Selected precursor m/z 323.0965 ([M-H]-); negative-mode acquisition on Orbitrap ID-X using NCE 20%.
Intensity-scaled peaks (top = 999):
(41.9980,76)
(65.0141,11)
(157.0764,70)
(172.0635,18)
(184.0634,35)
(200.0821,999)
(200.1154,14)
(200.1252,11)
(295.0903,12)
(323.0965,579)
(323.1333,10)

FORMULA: C17H16N4OS
SMILES: Cc1ccc(-c2cc(C(=O)NN=Cc3sccc3C)[nH]n2)cc1
